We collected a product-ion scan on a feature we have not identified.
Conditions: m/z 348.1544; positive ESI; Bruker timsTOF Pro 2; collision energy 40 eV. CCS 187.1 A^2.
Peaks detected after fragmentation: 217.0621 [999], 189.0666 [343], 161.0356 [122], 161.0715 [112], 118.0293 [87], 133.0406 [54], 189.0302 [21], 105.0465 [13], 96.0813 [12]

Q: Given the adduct [M+H]+, what is the neutral mass? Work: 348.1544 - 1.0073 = 347.1471 Da.
Elemental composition C17H21N3O5 (-2.9 ppm, RDBE 9), picked from 60 formulas within 10 ppm.
My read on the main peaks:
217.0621 C11H9N2O3+, loss of C6H13NO2
189.0666 C10H9N2O2+, loss of C7H13NO3
161.0715 C9H9N2O+, loss of C8H13NO4
161.0356 C8H5N2O2+, loss of C9H17NO3
133.0406 C7H5N2O+, loss of C10H17NO4
Fragment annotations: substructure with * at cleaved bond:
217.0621 *C(=O)c1ccc2c(=O)n(CC)c(=O)[nH]c2c1
189.0666 *c1ccc2c(=O)n(CC)c(=O)[nH]c2c1
161.0356 *c1ccc2c(=O)n(*)c(=O)[nH]c2c1
ID: CCn1c(=O)[nH]c2cc(C(=O)N3CC(C)OC(CO)C3)ccc2c1=O  FORMULA: C17H21N3O5
